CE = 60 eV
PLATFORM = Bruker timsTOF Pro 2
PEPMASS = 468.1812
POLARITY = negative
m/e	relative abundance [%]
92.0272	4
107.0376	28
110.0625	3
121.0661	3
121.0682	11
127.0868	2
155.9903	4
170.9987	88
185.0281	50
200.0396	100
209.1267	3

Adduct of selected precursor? [M+HCOO]-
Possible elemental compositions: C19H35FNO2PS2 (-0.2 ppm), C20H29N3O5S (+0.5 ppm), C19H31ClFNO6 (+1.4 ppm), C22H31Cl2N3O (-3.4 ppm), C16H33Cl2F2N3O3 (-8.8 ppm); 127 CHNOPSFCl formulas within 10 ppm
What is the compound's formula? C20H29N3O5S
Which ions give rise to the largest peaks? 200.0396 C8H10NO3S-, 185.0281 C8H9O3S-, 107.0376 C6H5NO-
Neutral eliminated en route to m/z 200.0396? C13H20N2O4
Canonical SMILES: CCOc1ccc(S(=O)(=O)N2CCC(C(=O)NC3C(=O)NCCC3C)CC2)cc1
